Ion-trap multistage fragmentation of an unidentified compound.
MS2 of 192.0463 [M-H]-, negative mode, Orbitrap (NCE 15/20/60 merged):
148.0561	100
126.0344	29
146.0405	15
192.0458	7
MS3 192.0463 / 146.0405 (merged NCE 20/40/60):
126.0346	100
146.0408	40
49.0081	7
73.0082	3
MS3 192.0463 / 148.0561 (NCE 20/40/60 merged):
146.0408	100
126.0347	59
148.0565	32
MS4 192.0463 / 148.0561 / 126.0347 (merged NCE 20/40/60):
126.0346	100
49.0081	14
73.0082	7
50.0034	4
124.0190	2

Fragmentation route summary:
C10H7FNO2-, minus CH2O2 gives C9H5FN-
C10H7FNO2-, minus CO2 gives C9H7FN-, minus FH3 gives C9H4N-
formula: C10H8FNO2
name: 5-Fluoroindole-3-acetic acid
smiles: OC(=O)Cc1c[nH]c2ccc(F)cc12
